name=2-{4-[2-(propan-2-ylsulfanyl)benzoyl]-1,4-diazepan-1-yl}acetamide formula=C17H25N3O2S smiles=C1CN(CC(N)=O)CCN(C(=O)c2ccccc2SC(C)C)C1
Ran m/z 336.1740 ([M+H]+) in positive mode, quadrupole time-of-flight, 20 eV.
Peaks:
135.0264; 2 / 161.0424; 27
179.0530; 48 / 236.1112; 8
291.1531; 12 / 294.1280; 6
336.1746; 100
Ion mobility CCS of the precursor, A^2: 174.8
